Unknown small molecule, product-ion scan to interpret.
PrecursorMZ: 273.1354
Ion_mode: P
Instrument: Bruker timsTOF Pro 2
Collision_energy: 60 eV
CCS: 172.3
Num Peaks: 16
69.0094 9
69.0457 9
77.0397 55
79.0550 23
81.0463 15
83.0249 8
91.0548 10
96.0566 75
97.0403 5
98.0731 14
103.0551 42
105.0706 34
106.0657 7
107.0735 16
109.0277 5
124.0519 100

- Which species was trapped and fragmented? [M+H]+
- neutral_monoisotopic_mass: 272.1273
- The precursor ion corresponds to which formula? C14H17N4O2+
- Main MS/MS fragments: 124.0519 C5H6N3O+; 107.0735 C7H9N+; 105.0706 C8H9+; 103.0551 C8H7+; 98.0731 C4H8N3+; 96.0566 C4H6N3+; 81.0463 C4H5N2+; 77.0397 C6H5+
- Calculated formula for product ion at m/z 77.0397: C6H5+
- Single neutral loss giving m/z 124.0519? C9H11NO
- Marker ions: 77.0397 = phenyl
- Neutral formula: C14H16N4O2
- Unsaturation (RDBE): 9
- Key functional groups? amide, benzene ring, pyrazole
- Report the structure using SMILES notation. Cc1cc(C)cc(NC(=O)C(=O)Nc2ccn(C)n2)c1
